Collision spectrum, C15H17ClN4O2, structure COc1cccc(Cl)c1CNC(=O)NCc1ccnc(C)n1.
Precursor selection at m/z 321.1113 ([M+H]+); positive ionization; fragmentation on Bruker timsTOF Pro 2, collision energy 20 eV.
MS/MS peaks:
107.0607; I=0.02 "C6H7N2+" / 122.0719; I=0.05 "C6H8N3+" / 124.0875; I=0.90 "C6H10N3+" / 150.0669; I=1.00 "C7H8N3O+" / 155.0264; I=0.46 "C8H8ClO+" / 172.0528; I=0.11 "C8H11ClNO+" / 321.1120; I=0.08 "C15H18ClN4O2+"
Ion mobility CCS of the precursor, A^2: 173.3
